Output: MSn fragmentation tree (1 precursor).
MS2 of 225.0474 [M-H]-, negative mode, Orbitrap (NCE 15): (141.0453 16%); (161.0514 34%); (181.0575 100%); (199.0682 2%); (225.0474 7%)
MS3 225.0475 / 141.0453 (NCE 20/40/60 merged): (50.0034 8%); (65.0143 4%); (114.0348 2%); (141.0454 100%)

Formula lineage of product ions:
C10H7F2N2O2-, minus CH2F2O2 gives C9H5N2-
Formula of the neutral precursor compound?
C10H8F2N2O2
Structure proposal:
Cn1c(C(F)(F)C(=O)O)nc2ccccc21
Compound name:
2,2-difluoro-2-(1-methyl-1H-1,3-benzodiazol-2-yl)acetic acid
